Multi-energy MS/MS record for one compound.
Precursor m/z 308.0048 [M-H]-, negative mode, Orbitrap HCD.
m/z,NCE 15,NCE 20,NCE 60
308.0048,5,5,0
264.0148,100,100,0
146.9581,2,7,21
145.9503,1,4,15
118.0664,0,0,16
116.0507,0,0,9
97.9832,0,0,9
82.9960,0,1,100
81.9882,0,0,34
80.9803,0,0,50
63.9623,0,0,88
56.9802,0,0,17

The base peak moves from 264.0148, C12H10NO2S2-, at the lowest energy to 82.9960, C4H3S-, at the highest.
- Formula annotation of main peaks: 264.0148 C12H10NO2S2-; 146.9581 C4H3O2S2-; 145.9503 C4H2O2S2-; 118.0664 C8H8N-; 82.9960 C4H3S-; 81.9882 C4H2S-; 80.9803 C4HS-; 63.9623 O2S-
- Elemental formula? C13H11NO4S2
- Best-matching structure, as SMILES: O=C(O)c1cc(S(=O)(=O)N2CCc3ccccc32)cs1
